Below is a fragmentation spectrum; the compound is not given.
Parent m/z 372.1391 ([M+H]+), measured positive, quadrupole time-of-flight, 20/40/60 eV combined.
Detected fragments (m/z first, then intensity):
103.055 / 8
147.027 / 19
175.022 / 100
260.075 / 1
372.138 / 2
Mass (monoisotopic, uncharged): 371.1304
Give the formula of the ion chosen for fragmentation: C19H22N3O3S+
What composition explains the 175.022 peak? C10H7OS+
For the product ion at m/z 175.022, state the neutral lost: C9H15N3O2
Composition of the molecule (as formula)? C19H21N3O3S
Total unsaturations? 11
Which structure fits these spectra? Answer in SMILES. Cc1ccc2sc(C(=O)N3CCOCC3c3nnc(C(C)C)o3)cc2c1
